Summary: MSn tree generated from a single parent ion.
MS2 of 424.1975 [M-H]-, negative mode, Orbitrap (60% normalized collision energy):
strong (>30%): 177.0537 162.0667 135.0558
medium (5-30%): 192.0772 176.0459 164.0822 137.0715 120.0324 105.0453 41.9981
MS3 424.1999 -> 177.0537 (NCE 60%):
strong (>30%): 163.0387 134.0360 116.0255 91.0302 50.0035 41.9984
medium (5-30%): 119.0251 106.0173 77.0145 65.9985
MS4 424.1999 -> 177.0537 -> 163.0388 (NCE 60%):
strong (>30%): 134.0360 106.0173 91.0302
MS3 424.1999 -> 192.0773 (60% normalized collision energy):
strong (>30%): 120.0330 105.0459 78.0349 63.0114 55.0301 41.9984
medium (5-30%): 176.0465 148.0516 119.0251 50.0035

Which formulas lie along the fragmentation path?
C22H26N5O4- -(C14H19N2O2)-> C8H7N3O2- -(CH2)-> C7H5N3O2-
C22H26N5O4- -(C13H16N2O2)-> C9H10N3O2-
{"formula": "C22H27N5O4", "smiles": "Cn1c(=O)c2cc(C(=O)Nc3ccc(CCN4CCOCC4)cc3)n(C)c2n(C)c1=O"}
